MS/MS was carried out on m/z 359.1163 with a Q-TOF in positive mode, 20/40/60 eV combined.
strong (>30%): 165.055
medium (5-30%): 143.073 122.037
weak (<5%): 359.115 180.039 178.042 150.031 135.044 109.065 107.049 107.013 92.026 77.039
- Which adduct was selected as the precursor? [M+H]+
- Enter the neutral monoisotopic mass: 358.1084
- Candidate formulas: C16H22O7S (+1.1 ppm), C19H19ClN2O3 (+1.7 ppm), C10H20F5N2O4P (+2.6 ppm), C14H20Cl2N6O (+4.1 ppm), C15H25Cl2FO4 (-6.6 ppm); 105 CHNOPSFCl formulas within 10 ppm
- Neutral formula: C19H19ClN2O3
- Which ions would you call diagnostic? 135.044 = methylenedioxybenzyl or methoxybenzoyl; 77.039 = phenyl
- Index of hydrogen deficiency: 11
- Structure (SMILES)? COc1ccc(C(=O)NCCc2c[nH]c3c(Cl)cccc23)c(OC)c1
